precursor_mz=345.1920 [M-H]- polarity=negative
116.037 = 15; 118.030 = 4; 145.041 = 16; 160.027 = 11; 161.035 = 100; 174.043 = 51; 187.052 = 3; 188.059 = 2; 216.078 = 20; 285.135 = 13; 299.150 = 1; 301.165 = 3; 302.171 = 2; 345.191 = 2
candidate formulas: C18H26N4O3 (-3.5 ppm), C10H27FN6O6 (+4.8 ppm), C17H31ClN2O3 (-8.8 ppm); 29 CHNOPSFCl formulas within 10 ppm
formula: C18H26N4O3
fragments: 285.135 C15H17N4O2-; 216.078 C11H10N3O2-; 145.041 C8H5N2O-
rdbe: 8
smiles: c1ccc2c(=O)n(CCO)c(N3CCN(CCO)C(C)(C)C3)nc2c1
name: 3-(2-hydroxyethyl)-2-[4-(2-hydroxyethyl)-3,3-dimethylpiperazin-1-yl]-3,4-dihydroquinazolin-4-one
instrument: Bruker timsTOF Pro 2
collision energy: 60 eV
ccs: 184.3
